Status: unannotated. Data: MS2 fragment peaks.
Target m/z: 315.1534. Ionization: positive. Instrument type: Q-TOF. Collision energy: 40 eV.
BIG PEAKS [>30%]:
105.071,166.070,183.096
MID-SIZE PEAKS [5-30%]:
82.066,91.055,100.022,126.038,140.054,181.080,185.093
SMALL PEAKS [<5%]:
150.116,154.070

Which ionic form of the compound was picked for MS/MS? [M+H]+
Q: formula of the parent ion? C18H23N2OS+
Signature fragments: 91.055 = benzyl/tropylium
What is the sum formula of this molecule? C18H22N2OS
Molecular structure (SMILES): Cc1csc(C2CCN(C(=O)CCc3ccccc3)CC2)n1
